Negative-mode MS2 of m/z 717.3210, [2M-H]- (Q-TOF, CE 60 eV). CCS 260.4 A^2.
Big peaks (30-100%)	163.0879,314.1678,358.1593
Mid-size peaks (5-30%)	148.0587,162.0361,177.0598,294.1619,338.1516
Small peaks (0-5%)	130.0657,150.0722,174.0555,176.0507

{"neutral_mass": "359.1645", "formula": "C19H22FN3O3", "fragments": "338.1516 C19H20N3O3-; 314.1678 C18H21FN3O-; 174.0555 C10H8NO2-; 163.0879 C9H11N2O-; 162.0361 C9H5FNO-; 150.0722 C9H9FN-", "smiles": "Cc1nn(C)c(C)c1C(C)C(=O)N1CCc2c(F)ccc(C(=O)O)c2C1"}
